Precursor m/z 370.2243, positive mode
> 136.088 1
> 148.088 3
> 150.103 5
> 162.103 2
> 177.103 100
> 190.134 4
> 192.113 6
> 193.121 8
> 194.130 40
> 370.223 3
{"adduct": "[M+H]+", "formula": "C20H27N5O2", "fragments": "194.130 C10H16N3O+; 192.113 C10H14N3O+; 190.134 C11H16N3+; 177.103 C10H13N2O+; 150.103 C8H12N3+", "smiles": "CN(C(=O)c1cc(C2CCCCC2)n[nH]1)c1ccc(N2CCOCC2)nc1", "instrument": "Bruker timsTOF Pro 2", "collision_energy": "40 eV", "ccs": "205.9"}
